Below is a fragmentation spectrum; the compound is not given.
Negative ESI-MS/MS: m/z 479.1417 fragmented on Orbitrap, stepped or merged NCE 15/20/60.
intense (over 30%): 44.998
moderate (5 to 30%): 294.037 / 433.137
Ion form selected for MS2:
[M+HCOO]-
Chemical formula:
C22H27ClN2O3S
SMILES:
Cc1ccc(N(CC(=O)NC2CCCCC2)S(=O)(=O)c2ccc(Cl)cc2)cc1C
